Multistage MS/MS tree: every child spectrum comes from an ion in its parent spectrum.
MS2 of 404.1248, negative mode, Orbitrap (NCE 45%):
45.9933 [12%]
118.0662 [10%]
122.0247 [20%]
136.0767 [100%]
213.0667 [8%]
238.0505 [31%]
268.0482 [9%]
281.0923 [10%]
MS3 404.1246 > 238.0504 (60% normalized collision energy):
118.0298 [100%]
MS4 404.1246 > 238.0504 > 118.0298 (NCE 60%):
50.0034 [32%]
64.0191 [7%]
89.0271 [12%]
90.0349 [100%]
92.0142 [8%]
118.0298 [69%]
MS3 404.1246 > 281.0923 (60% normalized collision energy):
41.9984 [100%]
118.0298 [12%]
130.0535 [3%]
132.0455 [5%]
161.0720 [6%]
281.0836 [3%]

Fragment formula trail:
C22H18N3O5- -(C8H10N2O2)-> C14H8NO3- -(C7H4O2)-> C7H4NO-
C22H18N3O5- -(C6H5NO2)-> C16H13N2O3-
PRECURSOR_TYPE:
[M-H]-
What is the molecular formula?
C22H19N3O5
Molecular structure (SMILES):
O=C(Nc1ccccc1C(=O)Nc1ccc(CCO)cc1)c1ccc([N+](=O)[O-])cc1
